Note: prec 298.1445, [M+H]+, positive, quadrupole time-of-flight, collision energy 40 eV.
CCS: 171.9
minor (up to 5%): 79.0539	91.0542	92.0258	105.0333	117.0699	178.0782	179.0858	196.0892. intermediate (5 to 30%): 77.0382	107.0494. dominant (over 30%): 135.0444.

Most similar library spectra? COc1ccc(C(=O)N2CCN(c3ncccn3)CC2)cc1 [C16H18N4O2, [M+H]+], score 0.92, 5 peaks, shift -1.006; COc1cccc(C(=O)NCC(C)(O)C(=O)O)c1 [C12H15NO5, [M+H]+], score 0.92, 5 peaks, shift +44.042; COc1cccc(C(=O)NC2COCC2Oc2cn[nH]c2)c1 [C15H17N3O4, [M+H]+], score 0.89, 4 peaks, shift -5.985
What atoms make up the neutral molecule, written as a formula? C18H19NO3
Which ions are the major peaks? 135.0444 C8H7O2+, 107.0494 C7H7O+, 92.0258 C6H4O+, 77.0382 C6H5+
Structure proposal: C1(c2ccccc2)CN(C(=O)c2ccc(OC)cc2)CCO1
